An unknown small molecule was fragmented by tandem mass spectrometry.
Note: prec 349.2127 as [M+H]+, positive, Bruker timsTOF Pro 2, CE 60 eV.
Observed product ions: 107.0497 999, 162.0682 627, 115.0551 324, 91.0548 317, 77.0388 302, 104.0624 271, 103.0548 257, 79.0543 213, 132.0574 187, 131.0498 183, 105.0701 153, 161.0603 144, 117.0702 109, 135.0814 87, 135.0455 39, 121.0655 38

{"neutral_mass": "348.2049", "precursor_ion": "C19H29N2O4+", "fragments": "162.0682 C10H10O2+; 115.0551 C9H7+; 107.0497 C7H7O+", "diagnostic_ions": "91.0548 = benzyl/tropylium; 77.0388 = phenyl", "formula": "C19H28N2O4", "rdbe": "7", "groups": "amide, methoxy, benzene ring", "smiles": "CC=Cc1ccc(OCC(=O)N(C)CC(=O)NC(C)(C)C)c(OC)c1", "name": "N-[(tert-butylcarbamoyl)methyl]-2-[2-methoxy-4-(prop-1-en-1-yl)phenoxy]-N-methylacetamide"}
